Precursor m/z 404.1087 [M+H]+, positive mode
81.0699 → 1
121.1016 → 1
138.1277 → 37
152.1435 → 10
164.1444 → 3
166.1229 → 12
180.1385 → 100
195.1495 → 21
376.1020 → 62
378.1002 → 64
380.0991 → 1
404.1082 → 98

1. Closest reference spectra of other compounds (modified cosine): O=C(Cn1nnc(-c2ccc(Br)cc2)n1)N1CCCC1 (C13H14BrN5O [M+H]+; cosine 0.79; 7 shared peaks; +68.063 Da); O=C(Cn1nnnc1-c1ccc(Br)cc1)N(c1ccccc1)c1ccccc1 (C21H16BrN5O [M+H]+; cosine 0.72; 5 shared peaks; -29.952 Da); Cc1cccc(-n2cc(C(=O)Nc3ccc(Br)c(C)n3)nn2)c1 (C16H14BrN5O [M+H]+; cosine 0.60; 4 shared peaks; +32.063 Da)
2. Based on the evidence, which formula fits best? C18H22BrN5O
3. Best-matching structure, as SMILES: O=C(Cn1nnc(-c2ccc(Br)cc2)n1)N1CCC2CCCCC2C1
4. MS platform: Bruker timsTOF Pro 2
5. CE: 20 eV
6. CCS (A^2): 198.1
